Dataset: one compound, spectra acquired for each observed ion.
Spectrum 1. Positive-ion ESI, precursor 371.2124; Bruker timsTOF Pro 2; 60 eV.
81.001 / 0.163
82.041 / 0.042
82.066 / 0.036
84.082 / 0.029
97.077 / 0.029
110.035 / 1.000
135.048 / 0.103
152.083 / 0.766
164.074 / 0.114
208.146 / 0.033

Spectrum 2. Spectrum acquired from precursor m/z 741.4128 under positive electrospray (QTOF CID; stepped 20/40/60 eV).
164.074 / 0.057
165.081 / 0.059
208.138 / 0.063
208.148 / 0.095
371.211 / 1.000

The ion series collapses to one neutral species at 370.2051 from 371.2124 as [M+H]+; 370.2028 from 741.4128 as [2M+H]+.
- Neutral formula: C17H30N4O3S
- Main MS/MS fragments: from the [M+H]+ precursor, 164.074 C6H14NO2S+, 152.083 C7H10N3O+, 135.048 C5H11O2S+, 82.066 C5H8N+, 81.001 CH5O2S+
- Structure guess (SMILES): CC(C)Cn1ncc(NC(=O)N2CCS(=O)(=O)CC(C)C2)c1C(C)C
- Compound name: 6-methyl-N-[1-(2-methylpropyl)-5-(propan-2-yl)-1H-pyrazol-4-yl]-1,1-dioxo-1lambda6,4-thiazepane-4-carboxamide
